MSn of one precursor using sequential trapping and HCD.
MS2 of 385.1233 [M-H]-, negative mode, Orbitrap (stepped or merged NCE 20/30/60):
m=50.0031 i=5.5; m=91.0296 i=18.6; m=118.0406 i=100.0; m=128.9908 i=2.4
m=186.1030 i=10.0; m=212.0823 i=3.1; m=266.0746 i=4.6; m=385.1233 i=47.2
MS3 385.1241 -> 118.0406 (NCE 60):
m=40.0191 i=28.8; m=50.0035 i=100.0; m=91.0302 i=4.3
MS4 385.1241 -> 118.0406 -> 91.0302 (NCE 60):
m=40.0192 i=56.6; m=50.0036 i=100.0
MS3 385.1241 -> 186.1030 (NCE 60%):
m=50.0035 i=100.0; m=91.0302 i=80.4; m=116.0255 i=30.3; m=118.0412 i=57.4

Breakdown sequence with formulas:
C20H19ClFN4O- -(C14H15ClFNO)-> C6H4N3- -(CHN)-> C5H3N2-
C20H19ClFN4O- -(C9H7ClFNO)-> C11H12N3-
1. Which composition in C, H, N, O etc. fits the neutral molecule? C20H20ClFN4O
2. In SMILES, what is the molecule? CC(NC(=O)C1CCN(c2ccc(C#N)cn2)CC1)c1ccc(Cl)c(F)c1
